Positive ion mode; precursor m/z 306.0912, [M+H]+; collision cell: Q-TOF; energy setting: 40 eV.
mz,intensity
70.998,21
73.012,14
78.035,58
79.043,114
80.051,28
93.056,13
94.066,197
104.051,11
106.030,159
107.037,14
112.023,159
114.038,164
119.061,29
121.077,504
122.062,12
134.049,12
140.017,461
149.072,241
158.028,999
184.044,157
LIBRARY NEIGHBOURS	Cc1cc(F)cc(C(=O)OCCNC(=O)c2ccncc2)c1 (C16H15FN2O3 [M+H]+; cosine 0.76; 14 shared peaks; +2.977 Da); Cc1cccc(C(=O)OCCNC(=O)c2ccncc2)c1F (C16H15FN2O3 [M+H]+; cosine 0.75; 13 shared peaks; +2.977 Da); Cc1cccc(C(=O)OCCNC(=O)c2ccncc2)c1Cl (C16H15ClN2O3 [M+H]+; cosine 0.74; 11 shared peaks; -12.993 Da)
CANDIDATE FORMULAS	C9H18F3N3OS2 (-1.4 ppm), C14H15N3O3S (+1.7 ppm), C11H14ClF2N5O (-5.1 ppm), C9H15F4N3O2S (+5.9 ppm), C9H21FNO5PS (-7.5 ppm); 52 CHNOPSFCl formulas within 10 ppm
FORMULA	C14H15N3O3S
FRAGMENTS	184.044 C8H10NO2S+, 158.028 C6H8NO2S+, 149.072 C8H9N2O+, 140.017 C6H6NOS+, 121.077 C7H9N2+, 114.038 C5H8NS+, 112.023 C5H6NS+, 106.030 C6H4NO+
SMILES	Cc1nc(C)c(C(=O)OCCNC(=O)c2ccncc2)s1
NAME	2-[(pyridin-4-yl)formamido]ethyl 2,4-dimethyl-1,3-thiazole-5-carboxylate
